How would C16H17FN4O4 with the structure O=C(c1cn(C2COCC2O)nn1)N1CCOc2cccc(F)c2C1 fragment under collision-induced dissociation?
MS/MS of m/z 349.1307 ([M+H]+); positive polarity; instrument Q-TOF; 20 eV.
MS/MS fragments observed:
minor (<5%): 151.0561 168.0821 194.0613 197.0927 293.1302
moderate (5-30%): 111.0558 155.0948 321.1249
major (>30%): 156.0659 166.0666 225.0986 349.1312
Collision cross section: 175.0
